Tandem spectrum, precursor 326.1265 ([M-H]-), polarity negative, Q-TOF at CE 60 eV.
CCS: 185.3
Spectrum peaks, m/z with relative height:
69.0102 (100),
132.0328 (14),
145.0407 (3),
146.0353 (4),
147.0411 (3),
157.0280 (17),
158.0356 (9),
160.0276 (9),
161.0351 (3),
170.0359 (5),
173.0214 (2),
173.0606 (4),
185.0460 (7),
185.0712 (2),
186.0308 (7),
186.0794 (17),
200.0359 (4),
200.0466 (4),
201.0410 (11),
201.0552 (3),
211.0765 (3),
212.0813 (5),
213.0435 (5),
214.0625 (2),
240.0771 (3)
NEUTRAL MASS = 327.1331
PRECURSOR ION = C16H16N5O3-
FORMULA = C16H17N5O3
RDBE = 11
GROUPS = amide, benzene ring, imidazole
SMILES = CN(Cc1ncon1)C(=O)c1ccc2c(c1)[nH]c(=O)n2CC1CC1
